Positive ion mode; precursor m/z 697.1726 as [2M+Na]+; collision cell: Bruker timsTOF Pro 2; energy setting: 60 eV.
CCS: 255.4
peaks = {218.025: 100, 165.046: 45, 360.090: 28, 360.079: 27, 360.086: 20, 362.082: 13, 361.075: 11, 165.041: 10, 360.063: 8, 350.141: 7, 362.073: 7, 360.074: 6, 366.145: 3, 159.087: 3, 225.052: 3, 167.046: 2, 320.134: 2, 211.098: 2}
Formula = C15H19N3O2S2
Precursor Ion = C30H38N6NaO4S4+
Smiles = c1(C(=O)NCCCC(=O)Nc2nc(CC)c(C)s2)ccsc1
